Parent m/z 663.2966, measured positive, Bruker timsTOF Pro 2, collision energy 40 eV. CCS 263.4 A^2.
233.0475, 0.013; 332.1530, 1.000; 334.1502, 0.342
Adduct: [2M+H]+
Formula: C18H22ClN3O
Fragments: 332.1530 C18H23ClN3O+
Groups: amide; benzene ring; piperidine; pyrazole; aryl chloride
Smiles: Cc1nn(-c2ccc(C(=O)N3CCC(C)CC3)cc2)c(C)c1Cl
